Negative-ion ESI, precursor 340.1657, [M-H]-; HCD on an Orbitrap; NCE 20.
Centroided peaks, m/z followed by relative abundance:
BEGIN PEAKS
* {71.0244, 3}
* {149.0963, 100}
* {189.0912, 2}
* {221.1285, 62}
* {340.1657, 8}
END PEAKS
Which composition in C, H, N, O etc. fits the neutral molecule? C19H23N3O3
Equivalents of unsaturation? 10
SMILES: Cc1ccc(C(C)C)c(OCC(=O)NNC(=O)Nc2ccccc2)c1
